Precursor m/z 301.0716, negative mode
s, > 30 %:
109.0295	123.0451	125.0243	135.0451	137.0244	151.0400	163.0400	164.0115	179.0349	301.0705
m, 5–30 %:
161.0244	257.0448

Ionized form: [M-H]-. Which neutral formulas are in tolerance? C16H14O6 (-0.5 ppm), C11H17F3O4S (-3.6 ppm), C10H23O4PS2 (+4.4 ppm); 32 CHNOPSFCl formulas within 5 ppm. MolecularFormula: C16H14O6. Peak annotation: 179.0349 C9H7O4-; 151.0400 C8H7O3-; 137.0244 C7H5O3-. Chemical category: Benzopyrans / 1-benzopyrans. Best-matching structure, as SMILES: Oc1cc2c(cc1O)C1c3ccc(O)c(O)c3OCC1(O)C2. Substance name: Hematoxylin. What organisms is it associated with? Haematoxylum campechianum, Haematoxylum brasiletto. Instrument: Orbitrap ID-X. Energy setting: NCE 45%.
